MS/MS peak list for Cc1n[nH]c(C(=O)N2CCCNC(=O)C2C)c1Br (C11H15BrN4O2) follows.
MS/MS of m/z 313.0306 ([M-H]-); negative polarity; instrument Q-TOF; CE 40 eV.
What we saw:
78.920 71 Br-
117.929 3
147.044 6
149.022 4
158.956 20 C4H4BrN2-
160.015 5
161.035 4 C8H5N2O2-
162.042 9 C8H6N2O2-
174.030 3 C8H4N3O2-
175.039 35 C8H5N3O2-
176.046 59 C8H6N3O2-
178.063 2 C8H8N3O2-
185.943 5 C5H3BrN2O-
202.062 5 C10H8N3O2-
205.110 2 C10H13N4O-
233.105 38 C11H13N4O2-
254.965 100 C8H6BrN3O2-
313.032 3 C11H14BrN4O2-
CCS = 161.3
